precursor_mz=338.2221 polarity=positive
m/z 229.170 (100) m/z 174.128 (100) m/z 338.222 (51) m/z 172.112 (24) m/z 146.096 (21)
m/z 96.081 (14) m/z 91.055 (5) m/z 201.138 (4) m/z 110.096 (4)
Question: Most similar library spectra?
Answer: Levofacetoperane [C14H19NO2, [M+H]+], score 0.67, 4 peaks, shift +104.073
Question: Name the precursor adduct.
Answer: [M+H]+
Question: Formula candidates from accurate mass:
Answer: C11H25F2N9O (-0.6 ppm), C21H27N3O (-1.7 ppm), C13H29ClFN7 (-2.6 ppm), C15H32ClN3O3 (+4.8 ppm); 7 CHNOPSFCl formulas within 5 ppm
Question: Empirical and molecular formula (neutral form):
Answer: C21H27N3O
Question: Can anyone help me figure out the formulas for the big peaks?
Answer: 229.170 C15H21N2+; 174.128 C12H16N+; 172.112 C12H14N+; 146.096 C10H12N+; 96.081 C6H10N+
Question: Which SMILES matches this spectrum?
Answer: c1ccc(CN2CCC(N3CC(Oc4ccnc(C)c4)C3)CC2)cc1
Question: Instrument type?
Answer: Orbitrap ID-X
Question: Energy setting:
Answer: NCE 20%
